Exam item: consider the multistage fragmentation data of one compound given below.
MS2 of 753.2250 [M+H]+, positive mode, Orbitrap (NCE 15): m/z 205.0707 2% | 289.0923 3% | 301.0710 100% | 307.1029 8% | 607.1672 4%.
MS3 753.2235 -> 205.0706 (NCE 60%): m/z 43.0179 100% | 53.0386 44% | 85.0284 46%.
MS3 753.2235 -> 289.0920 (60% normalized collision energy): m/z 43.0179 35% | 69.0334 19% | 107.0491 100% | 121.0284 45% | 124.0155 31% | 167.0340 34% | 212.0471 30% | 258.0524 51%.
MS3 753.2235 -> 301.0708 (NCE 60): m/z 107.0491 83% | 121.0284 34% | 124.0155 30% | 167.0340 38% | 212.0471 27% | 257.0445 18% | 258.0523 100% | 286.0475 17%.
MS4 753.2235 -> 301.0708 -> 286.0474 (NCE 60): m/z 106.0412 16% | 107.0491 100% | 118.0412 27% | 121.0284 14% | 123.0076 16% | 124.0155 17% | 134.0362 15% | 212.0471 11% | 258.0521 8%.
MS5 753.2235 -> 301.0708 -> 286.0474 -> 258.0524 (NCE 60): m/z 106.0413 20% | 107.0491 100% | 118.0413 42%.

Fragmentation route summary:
C34H41O19+ -(C26H28O13)-> C8H13O6+
C34H41O19+ -(C22H24O11)-> C12H17O8+
C34H41O19+ -(C18H28O13)-> C16H13O6+ -(CH3)-> C15H10O6+ -(CO)-> C14H10O5+
Formula	C34H40O19
Class	Flavonoid glycosides
Smiles	COc1cc(O)c2c(=O)c(OC3OC(COC(=O)CC(C)(O)CC(=O)O)C(OC4OC(C)C(O)C(O)C4O)C(O)C3O)c(-c3ccc(O)cc3)oc2c1
